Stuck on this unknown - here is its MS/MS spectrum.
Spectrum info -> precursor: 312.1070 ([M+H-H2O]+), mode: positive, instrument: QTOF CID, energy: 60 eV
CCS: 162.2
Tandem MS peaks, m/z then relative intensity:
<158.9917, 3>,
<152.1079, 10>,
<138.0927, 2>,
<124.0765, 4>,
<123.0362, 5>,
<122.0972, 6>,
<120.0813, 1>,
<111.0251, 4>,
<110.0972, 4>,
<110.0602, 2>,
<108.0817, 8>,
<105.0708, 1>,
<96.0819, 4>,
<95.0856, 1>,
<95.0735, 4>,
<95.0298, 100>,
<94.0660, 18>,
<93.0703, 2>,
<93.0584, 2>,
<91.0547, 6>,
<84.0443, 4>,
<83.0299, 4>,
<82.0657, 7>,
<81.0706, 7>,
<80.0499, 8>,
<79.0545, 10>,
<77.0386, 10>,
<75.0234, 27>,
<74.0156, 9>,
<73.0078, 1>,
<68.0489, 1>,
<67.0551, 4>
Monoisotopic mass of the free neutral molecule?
329.1097
Annotated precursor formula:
C15H19FNO3S+
Which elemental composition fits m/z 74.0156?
C6H2+
Formula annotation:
C15H20FNO4S
How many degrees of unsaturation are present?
6
Deduced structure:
C1COCC(C2CCCC2O)N1S(=O)(=O)c1ccccc1F
